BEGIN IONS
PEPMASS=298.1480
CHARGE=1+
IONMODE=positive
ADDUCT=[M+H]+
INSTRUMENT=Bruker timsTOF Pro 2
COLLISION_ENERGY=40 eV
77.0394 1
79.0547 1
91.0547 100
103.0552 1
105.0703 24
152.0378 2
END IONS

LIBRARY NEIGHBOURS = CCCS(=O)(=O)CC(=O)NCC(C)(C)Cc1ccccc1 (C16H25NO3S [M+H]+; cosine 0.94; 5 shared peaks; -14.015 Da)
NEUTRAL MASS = 297.1399
FORMULA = C15H23NO3S
PRECURSOR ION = C15H24NO3S+
FRAGMENTS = 105.0703 C8H9+; 91.0547 C7H7+
DIAGNOSTIC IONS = 91.0547 = benzyl/tropylium
SMILES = CC(C)C(CNC1CS(=O)(=O)CC1O)c1ccccc1
